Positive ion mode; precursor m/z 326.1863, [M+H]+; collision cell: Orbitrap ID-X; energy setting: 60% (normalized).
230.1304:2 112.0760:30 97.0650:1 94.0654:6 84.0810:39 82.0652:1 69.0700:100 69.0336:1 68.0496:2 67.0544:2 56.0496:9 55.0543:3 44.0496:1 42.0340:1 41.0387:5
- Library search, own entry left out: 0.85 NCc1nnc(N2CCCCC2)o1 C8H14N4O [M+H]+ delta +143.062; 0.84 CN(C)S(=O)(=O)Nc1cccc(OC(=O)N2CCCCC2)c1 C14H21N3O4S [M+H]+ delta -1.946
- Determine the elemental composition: C19H23N3O2
- Composition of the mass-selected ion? C19H24N3O2+
- Top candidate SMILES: O=C(C1CCCC1)N1CCC(c2noc(-c3ccccc3)n2)CC1
- Common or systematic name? 1-CYCLOPENTANECARBONYL-4-(5-PHENYL-1,2,4-OXADIAZOL-3-YL)PIPERIDINE
